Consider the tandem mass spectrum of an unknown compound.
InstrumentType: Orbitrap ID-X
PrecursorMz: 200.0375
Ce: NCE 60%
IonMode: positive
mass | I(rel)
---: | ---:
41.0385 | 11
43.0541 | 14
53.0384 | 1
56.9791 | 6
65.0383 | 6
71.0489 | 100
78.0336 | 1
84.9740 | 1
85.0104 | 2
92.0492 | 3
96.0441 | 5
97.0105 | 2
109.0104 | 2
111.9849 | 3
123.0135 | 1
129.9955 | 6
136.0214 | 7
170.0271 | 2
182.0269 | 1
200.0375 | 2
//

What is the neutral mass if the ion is [M+H]+? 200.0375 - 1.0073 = 199.0302 Da.
The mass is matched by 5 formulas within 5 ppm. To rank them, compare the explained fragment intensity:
C8H9NO3S -0.5 ppm, 100%
C5H7F2NO5 +5.0 ppm, 72%
C6H11F2NS2 +0.6 ppm, 19%
C6H3F2N5O -1.7 ppm, 6%
m/z 136.0214: C7H6NS+ (C8H9NO3S); unassigned (C5H7F2NO5).
Selected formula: C8H9NO3S (error -0.5 ppm, RDBE 5).
Can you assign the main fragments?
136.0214 C7H6NS+, loss of CH4O3
129.9955 C4H4NO2S+, loss of C4H6O
71.0489 C4H7O+, loss of C4H3NO2S
43.0541 C3H7+, loss of C5H3NO3S
41.0385 C3H5+, loss of C5H5NO3S
Bond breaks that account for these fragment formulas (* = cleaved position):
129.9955 *c1nc(C(=O)O)cs1
71.0489 *C1CCCO1
Correct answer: O=C(O)c1csc(C2CCCO2)n1 with formula C8H9NO3S
